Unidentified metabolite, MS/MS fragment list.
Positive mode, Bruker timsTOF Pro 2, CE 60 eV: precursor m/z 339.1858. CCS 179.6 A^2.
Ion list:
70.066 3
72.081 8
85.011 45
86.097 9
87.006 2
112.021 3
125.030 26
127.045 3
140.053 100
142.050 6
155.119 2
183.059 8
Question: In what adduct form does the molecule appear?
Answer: [M+H]+
Question: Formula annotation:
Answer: C16H26N4O2S
Question: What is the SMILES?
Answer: c1(CCNC(=O)N2CCCN(CCC)C(=O)C2)csc(CC)n1
